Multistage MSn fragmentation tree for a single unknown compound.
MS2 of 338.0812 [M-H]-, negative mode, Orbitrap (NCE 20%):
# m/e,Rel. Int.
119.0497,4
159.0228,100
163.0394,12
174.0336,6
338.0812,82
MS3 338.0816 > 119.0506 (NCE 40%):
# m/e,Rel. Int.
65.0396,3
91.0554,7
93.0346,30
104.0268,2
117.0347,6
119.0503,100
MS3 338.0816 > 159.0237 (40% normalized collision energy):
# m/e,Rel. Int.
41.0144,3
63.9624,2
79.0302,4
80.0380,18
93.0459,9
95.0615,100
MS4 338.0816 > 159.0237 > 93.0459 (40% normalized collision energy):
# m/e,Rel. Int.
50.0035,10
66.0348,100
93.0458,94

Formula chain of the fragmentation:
C14H16N3O5S- -(C6H9N3O4S)-> C8H7O-
C14H16N3O5S- -(C9H9NO3)-> C5H7N2O2S- -(H2O2S)-> C5H5N2-
{"formula": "C14H17N3O5S", "smiles": "N(C(Cc1ccc(O)cc1)C(=O)O)S(=O)(=O)c1cnn(C)c1C"}
